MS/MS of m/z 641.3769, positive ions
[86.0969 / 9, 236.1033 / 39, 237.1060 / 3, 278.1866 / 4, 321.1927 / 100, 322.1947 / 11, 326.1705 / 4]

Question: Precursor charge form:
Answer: [2M+H]+
Question: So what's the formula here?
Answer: C16H24N4O3
Question: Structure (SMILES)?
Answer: CC(C)CN1CC(C(=O)N2CCCC(c3ncon3)C2)CC1=O
Question: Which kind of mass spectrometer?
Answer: Bruker timsTOF Pro 2
Question: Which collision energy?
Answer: 40 eV
Question: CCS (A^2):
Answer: 249.2
